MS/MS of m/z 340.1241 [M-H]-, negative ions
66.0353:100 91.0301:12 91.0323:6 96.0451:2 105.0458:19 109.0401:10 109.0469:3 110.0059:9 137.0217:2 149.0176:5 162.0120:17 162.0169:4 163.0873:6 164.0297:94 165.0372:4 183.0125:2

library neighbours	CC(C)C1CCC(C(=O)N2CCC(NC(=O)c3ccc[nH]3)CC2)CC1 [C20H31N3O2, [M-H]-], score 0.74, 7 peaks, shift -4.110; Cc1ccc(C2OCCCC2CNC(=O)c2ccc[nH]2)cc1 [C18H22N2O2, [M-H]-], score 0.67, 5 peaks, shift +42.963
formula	C17H19N5OS
fragments	164.0297 C7H6N3S-, 105.0458 C6H5N2-, 66.0353 C4H4N-
name	N-(1-{6-methylthieno[2,3-d]pyrimidin-4-yl}piperidin-4-yl)-1H-pyrrole-2-carboxamide
smiles	O=C(NC1CCN(c2ncnc3sc(C)cc23)CC1)c1ccc[nH]1
instrument	Bruker timsTOF Pro 2
collision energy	60 eV
ccs	192.2
